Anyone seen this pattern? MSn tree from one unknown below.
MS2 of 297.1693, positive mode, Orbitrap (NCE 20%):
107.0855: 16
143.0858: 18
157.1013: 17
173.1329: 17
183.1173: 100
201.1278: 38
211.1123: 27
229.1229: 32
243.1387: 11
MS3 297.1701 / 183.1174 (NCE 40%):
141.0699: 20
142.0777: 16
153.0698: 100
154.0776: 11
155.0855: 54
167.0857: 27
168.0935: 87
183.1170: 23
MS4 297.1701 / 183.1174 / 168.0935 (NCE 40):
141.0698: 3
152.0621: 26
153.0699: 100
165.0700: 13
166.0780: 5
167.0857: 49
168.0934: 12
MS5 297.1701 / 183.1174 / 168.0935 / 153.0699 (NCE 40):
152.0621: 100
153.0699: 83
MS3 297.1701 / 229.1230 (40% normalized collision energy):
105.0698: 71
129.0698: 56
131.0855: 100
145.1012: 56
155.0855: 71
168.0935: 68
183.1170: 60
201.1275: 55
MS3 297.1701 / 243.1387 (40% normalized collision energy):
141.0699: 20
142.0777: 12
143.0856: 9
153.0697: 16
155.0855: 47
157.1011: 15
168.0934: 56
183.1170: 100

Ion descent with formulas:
C16H25O5+, minus C2H10O5 gives C14H15+, minus CH3 gives C13H12+, minus CH3 gives C12H9+
C16H25O5+, minus CH8O3 gives C15H17O2+
C16H25O5+, minus H6O3 gives C16H19O2+
1. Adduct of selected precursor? [M+H]+
2. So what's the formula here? C16H24O5
3. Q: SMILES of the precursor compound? C=CC1(C)CC(O)C(C(=C)C(=O)OC)C(O)C1C(=C)CO
4. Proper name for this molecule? METHYL 2-[4-ETHENYL-2,6-DIHYDROXY-3-(3-HYDROXYPROP-1-EN-2-YL)-4-METHYLCYCLOHEXYL]PROP-2-ENOATE
5. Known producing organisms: Centaurea aspera
